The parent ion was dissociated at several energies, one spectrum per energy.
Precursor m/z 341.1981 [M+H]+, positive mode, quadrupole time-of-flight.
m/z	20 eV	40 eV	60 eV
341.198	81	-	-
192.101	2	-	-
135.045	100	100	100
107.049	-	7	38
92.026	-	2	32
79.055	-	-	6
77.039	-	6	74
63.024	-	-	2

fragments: 135.045 C8H7O2+, 107.049 C7H7O+, 77.039 C6H5+
formula: C19H24N4O2
name: 1-(3,6-dimethylpyrazin-2-yl)-4-(4-methoxybenzoyl)-1,4-diazepane
smiles: COc1ccc(C(=O)N2CCCN(c3nc(C)cnc3C)CC2)cc1
